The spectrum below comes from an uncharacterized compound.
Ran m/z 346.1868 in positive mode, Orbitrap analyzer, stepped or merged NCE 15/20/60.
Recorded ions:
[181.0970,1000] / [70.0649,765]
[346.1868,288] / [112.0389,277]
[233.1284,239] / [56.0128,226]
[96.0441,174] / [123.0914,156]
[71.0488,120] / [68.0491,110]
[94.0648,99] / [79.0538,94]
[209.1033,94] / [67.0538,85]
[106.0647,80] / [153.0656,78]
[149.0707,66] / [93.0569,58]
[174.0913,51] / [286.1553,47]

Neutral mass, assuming [M+H]+: 346.1868 - 1.0073 = 345.1795 Da.
Candidates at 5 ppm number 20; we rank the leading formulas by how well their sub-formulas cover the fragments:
C17H23N5O3 -1.6 ppm, 100%
C11H24N9O2P +1.3 ppm, 99%
C14H24FN5O4 -5.0 ppm, 92%
C12H24ClN9O +0.8 ppm, 90%
Result: C17H23N5O3 (-1.6 ppm, RDBE 9). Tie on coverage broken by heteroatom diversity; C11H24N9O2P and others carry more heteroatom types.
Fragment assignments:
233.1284 C13H17N2O2+, loss of C4H7N3O
181.0970 C9H13N2O2+, loss of C8H11N3O
96.0441 C5H6NO+, loss of C12H18N4O2
70.0649 C4H8N+, loss of C13H16N4O3; pyrrolinium (proline/pyrrolidine immonium)
56.0128 C2H2NO+, loss of C15H22N4O2
Correct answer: CCOc1ccccc1NC(=O)N1CCC(n2cc(COC)nn2)C1 with formula C17H23N5O3
